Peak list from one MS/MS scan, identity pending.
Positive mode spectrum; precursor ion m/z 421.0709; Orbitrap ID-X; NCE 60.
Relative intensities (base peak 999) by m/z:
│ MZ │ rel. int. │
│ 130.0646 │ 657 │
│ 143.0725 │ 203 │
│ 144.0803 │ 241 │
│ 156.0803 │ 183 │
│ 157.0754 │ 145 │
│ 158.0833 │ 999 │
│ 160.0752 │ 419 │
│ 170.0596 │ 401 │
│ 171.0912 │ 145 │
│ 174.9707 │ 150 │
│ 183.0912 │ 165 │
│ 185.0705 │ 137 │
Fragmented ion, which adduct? [M+H]+. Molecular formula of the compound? C20H18Cl2N2O4. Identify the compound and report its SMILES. COC(=O)C(Cc1c[nH]c2ccccc12)NC(=O)COc1ccc(Cl)cc1Cl.
